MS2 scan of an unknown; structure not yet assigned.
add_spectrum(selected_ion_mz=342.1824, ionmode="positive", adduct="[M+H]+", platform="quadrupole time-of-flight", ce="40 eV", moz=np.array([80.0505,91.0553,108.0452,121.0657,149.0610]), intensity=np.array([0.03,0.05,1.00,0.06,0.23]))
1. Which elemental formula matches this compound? C19H23N3O3
2. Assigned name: 1-(3-methoxy-4-methylbenzoyl)-4-(1-methyl-1H-pyrrole-3-carbonyl)piperazine
3. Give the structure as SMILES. COc1cc(C(=O)N2CCN(C(=O)c3ccn(C)c3)CC2)ccc1C
